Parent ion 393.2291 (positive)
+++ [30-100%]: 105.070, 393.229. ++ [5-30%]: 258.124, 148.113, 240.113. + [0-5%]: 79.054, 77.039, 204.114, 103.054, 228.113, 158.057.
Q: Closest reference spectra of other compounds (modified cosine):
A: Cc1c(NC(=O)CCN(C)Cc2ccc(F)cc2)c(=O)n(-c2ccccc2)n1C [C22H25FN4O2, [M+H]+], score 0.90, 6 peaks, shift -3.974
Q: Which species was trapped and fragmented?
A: [M+H]+
Q: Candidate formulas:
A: C17H33ClF4N2O (+0.2 ppm), C23H28N4O2 (+1.5 ppm), C11H31F2N8O3P (-1.7 ppm), C10H30F2N10O2S (-6.1 ppm), C20H38ClO3P (-7.4 ppm); 55 CHNOPSFCl formulas within 10 ppm
Q: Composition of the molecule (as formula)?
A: C23H28N4O2
Q: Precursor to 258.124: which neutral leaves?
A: C9H13N
Q: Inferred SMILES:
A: Cc1ccc(CN(C)CCC(=O)Nc2c(C)n(C)n(-c3ccccc3)c2=O)cc1
Q: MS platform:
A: Bruker timsTOF Pro 2
Q: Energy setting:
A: 20/40/60 eV combined
Q: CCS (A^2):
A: 194.7
